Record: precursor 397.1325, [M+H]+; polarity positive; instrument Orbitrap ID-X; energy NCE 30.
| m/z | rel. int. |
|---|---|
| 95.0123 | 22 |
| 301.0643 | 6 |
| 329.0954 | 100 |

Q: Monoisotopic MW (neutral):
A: 396.1256
Q: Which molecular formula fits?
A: C20H20N4O3S
Q: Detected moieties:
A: amide; benzene ring; furan; imidazole; thiazole
Q: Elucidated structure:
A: CCOc1ccc2nc(N(CCCn3ccnc3)C(=O)c3ccco3)sc2c1
